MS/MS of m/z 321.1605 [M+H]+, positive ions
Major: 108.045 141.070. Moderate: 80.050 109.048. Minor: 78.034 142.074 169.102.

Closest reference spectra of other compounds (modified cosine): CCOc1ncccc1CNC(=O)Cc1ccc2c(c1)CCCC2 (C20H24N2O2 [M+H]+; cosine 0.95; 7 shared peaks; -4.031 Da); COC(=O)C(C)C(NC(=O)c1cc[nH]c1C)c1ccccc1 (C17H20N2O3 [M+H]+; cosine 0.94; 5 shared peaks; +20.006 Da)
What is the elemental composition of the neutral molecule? C20H20N2O2
What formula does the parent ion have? C20H21N2O2+
Structural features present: amide; benzene ring; pyridine
SMILES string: CCOc1ncccc1CNC(=O)Cc1cccc2ccccc12
Instrument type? Bruker timsTOF Pro 2
Energy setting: 40 eV
Collision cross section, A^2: 168.5
